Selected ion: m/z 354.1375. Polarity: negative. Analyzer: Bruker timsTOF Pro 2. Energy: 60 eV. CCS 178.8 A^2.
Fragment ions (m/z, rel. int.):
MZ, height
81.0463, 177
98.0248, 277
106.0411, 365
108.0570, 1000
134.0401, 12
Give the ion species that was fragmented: [M-H]-
Uncharged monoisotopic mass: 355.1445
PRECURSOR_FORMULA: C18H17FN5O2-
Main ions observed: 108.0570 C5H6N3-; 106.0411 C5H4N3-; 98.0248 C4H4NO2-; 81.0463 C4H5N2-
Suggest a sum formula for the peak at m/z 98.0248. C4H4NO2-
Precursor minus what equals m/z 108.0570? C13H11FN2O2
What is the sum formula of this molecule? C18H18FN5O2
Anyone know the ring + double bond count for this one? 12
Predicted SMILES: CC(=O)NC(Cc1c[nH]c2cc(F)ccc12)C(=O)N1CCn2nccc21
